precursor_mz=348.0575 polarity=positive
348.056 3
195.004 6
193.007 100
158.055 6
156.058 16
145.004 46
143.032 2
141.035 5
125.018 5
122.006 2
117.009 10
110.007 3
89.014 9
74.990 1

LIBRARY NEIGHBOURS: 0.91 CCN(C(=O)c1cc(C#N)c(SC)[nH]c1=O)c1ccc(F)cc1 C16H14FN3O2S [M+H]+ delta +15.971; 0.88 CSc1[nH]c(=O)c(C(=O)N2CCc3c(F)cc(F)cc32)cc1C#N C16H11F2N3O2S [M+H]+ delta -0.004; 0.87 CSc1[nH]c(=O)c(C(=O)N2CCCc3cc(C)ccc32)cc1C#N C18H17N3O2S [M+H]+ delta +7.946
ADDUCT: [M+H]+
FORMULA: C16H14ClN3O2S
FRAGMENTS: 193.007 C8H5N2O2S+, 145.004 C7HN2O2+, 110.007 C5H4NS+, 89.014 C5HN2+
SMILES: c1c(N(C)C(=O)c2cc(C#N)c(SC)[nH]c2=O)ccc(C)c1Cl
INSTRUMENT: Bruker timsTOF Pro 2
COLLISION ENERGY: stepped 20/40/60 eV
CCS: 176.2
